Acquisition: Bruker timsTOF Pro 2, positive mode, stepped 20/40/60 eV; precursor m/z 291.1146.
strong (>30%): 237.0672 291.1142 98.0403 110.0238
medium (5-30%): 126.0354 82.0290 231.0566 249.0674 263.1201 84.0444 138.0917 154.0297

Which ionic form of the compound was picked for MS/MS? [M+H]+. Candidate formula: C15H15FN2O3. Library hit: N-[2-(cyclopropylmethoxy)-4-fluorophenyl]-3-methyl-1,2-oxazole-5-carboxamide. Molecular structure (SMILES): Cc1cc(C(=O)Nc2ccc(F)cc2OCC2CC2)on1.
